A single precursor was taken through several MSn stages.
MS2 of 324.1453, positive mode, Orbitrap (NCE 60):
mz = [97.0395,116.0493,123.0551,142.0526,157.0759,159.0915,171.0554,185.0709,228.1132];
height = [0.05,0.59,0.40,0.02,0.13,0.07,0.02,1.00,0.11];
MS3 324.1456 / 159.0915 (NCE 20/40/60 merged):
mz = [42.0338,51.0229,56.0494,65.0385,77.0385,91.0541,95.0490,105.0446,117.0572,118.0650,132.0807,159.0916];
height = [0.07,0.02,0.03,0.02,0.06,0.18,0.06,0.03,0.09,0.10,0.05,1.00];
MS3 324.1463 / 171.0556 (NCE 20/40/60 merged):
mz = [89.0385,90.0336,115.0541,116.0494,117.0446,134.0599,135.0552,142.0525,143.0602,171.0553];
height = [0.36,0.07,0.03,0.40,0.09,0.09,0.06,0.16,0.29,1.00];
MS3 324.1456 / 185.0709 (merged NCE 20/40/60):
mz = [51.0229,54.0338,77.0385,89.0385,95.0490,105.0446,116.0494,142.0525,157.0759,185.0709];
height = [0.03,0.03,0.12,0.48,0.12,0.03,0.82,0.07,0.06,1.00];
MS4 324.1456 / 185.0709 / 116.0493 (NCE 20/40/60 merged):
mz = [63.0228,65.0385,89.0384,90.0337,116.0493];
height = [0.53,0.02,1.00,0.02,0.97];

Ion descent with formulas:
C17H18N5O2+, minus C7H7N3O2 gives C10H11N2+
C17H18N5O2+, minus C7H11N3O gives C10H7N2O+
C17H18N5O2+, minus C6H9N3O gives C11H9N2O+
- How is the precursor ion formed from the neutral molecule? [M+H]+
- Formula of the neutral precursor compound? C17H17N5O2
- Proposed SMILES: Cn1nc(-c2ccccc2)cc1C(=O)NCCn1ncccc1=O
